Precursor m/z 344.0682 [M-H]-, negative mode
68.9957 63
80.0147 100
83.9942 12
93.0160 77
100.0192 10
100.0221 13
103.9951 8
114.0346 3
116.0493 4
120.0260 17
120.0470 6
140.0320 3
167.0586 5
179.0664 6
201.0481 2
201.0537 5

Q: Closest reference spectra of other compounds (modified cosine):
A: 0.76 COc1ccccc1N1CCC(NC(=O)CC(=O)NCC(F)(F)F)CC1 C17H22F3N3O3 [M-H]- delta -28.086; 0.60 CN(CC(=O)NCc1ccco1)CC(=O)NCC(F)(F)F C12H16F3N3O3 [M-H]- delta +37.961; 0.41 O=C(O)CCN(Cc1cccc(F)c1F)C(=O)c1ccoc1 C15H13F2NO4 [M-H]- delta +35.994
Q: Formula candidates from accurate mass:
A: C14H14F3N3O2S (-1.2 ppm), C16H15ClF3NO2 (+3.3 ppm), C11H13ClF5N5 (-7.2 ppm); 94 CHNOPSFCl formulas within 10 ppm
Q: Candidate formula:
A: C14H14F3N3O2S
Q: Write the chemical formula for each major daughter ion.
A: 103.9951 C3F2NO-; 93.0160 C3H3F2O-; 68.9957 CF3-
Q: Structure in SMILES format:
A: O=C(CS(=O)Cc1ccc(-n2cccn2)cc1)NCC(F)(F)F
Q: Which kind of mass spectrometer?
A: Bruker timsTOF Pro 2
Q: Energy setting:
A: 60 eV
Q: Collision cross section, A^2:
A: 177.5
